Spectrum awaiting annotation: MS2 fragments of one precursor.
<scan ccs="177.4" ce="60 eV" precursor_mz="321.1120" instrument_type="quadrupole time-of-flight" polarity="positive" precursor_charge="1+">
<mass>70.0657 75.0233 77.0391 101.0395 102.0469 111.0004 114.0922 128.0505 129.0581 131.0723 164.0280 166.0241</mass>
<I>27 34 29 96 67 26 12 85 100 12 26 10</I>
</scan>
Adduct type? [M+H]+. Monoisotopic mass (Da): 320.1040. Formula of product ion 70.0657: C4H8N+. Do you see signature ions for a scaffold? 77.0391 = phenyl; 70.0657 = pyrrolinium (proline/pyrrolidine immonium). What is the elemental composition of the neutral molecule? C15H17ClN4O2. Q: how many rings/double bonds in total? 9. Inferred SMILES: COC(=O)C1CCCN1Cc1cn(-c2ccc(Cl)cc2)nn1.
